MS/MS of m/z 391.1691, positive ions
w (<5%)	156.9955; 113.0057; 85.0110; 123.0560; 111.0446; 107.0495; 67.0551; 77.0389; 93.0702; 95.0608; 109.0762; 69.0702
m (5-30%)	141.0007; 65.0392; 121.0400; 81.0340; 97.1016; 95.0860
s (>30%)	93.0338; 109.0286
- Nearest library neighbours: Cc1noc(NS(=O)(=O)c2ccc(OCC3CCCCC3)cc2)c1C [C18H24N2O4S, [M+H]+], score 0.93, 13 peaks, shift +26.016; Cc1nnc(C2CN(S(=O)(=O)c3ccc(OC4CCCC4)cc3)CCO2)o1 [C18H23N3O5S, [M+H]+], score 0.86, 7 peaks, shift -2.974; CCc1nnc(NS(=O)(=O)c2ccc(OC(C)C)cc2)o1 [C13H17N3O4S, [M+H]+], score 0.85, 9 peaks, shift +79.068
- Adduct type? [M+H]+
- Molecular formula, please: C20H26N2O4S
- Annotated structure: Cc1noc(C2CC2)c1NS(=O)(=O)c1ccc(OCC2CCCCC2)cc1
- Which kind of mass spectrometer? Bruker timsTOF Pro 2
- CE: 60 eV
- Collision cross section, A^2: 204.2
